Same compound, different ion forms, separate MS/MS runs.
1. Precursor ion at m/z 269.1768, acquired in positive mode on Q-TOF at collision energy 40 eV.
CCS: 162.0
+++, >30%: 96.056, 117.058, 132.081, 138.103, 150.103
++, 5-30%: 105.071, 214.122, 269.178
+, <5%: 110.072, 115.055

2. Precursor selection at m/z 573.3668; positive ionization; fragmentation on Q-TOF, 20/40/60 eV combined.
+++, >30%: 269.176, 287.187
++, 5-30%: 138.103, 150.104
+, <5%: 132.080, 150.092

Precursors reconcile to 286.1801 from 269.1768 as [M+H-H2O]+; 286.1798 from 573.3668 as [2M+H]+.
1. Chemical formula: C16H22N4O
2. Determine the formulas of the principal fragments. from the [M+H-H2O]+ precursor, 150.103 C8H12N3+, 138.103 C7H12N3+, 132.081 C9H10N+, 117.058 C8H7N+, 96.056 C4H6N3+
3. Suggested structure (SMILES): Cc1ccc(CO)cc1NCc1nnc2n1CCCCC2
